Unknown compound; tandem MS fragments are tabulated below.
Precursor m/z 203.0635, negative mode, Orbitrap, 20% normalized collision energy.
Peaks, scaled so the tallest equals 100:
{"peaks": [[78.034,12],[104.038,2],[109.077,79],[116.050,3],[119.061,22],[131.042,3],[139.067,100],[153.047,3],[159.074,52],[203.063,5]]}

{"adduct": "[M-H]-", "neutral_mass": "204.0710", "precursor_ion": "C8H9F2N2O2-", "fragments": "159.074 C7H9F2N2-, 153.047 C7H6FN2O-, 139.067 C7H8FN2-, 119.061 C7H7N2-, 109.077 C6H9N2-, 78.034 C5H4N-", "neutral_losses": "CO2 (carbon dioxide) to 159.074", "formula": "C8H10F2N2O2", "rdbe": "4", "groups": "carboxylic acid, pyrazole", "smiles": "Cc1nn(C(F)F)c(C)c1CC(=O)O", "name": "2-[1-(difluoromethyl)-3,5-dimethyl-1H-pyrazol-4-yl]acetic acid"}
